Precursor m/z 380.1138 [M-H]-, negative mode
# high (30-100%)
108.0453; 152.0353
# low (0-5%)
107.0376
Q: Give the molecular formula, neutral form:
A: C21H19NO6
Q: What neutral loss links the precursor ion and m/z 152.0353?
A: C14H12O3
Q: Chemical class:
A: Benzene and substituted derivatives / Phenylmethylamines
Q: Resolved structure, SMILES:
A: O=C(O)c1cc(N(Cc2ccccc2O)Cc2cc(O)ccc2O)ccc1O
Q: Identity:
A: Lavendustin A
Q: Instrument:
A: Orbitrap ID-X
Q: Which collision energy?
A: NCE 60%
